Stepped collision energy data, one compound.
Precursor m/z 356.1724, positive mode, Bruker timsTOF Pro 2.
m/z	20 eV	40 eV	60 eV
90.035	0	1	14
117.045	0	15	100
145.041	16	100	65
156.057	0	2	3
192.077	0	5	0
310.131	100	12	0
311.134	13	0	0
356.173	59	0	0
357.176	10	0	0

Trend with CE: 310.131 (C16H16N5O2+) dominant early, 117.045 (C7H5N2+) dominant late.
adduct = [M+H]+
fragments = 310.131 C16H16N5O2+, 145.041 C8H5N2O+, 117.045 C7H5N2+
formula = C18H21N5O3
smiles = CCCCc1nc(NC(=O)c2ccc3nccn3c2)c(C(=O)OCC)[nH]1
name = ethyl 2-butyl-4-{imidazo[1,2-a]pyridine-6-amido}-1H-imidazole-5-carboxylate
